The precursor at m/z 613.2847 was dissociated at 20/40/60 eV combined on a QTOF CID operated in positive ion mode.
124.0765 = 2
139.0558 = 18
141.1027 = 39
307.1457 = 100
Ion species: [2M+H]+
Monoisotopic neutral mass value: 306.1380
Composition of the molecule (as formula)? C16H19FN2O3
Label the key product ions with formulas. 307.1457 C16H20FN2O3+, 141.1027 C7H13N2O+, 139.0558 C8H8FO+
Propose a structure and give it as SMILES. COc1ccc(CC(=O)N2CCCC3C(=O)NCC32)cc1F
